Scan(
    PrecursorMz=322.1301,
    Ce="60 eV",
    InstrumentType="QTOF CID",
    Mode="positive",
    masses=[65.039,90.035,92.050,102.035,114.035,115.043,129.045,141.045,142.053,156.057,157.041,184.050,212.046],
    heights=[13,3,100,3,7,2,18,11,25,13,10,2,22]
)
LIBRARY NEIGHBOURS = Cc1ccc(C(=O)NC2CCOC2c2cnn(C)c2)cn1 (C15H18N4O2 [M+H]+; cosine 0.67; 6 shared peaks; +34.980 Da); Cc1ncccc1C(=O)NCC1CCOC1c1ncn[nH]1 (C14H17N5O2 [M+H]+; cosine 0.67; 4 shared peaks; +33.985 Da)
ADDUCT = [M+H]+
CANDIDATE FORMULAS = C17H15N5O2 (+0.8 ppm), C11H21Cl2N7 (-2.3 ppm), C16H20ClN3O2 (-4.9 ppm), C14H21F2NO3S (+5.6 ppm), C8H22Cl2FN7O (-5.8 ppm); 45 CHNOPSFCl formulas within 10 ppm
FORMULA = C17H15N5O2
PRECURSOR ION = C17H16N5O2+
FRAGMENTS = 212.046 C11H6N3O2+; 142.053 C9H6N2+; 92.050 C6H6N+
SMILES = Cc1cccc(C(=O)Nc2ccc(-n3ccc(C(N)=O)n3)cc2)n1
NAME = N-[4-(3-carbamoyl-1H-pyrazol-1-yl)phenyl]-6-methylpyridine-2-carboxamide
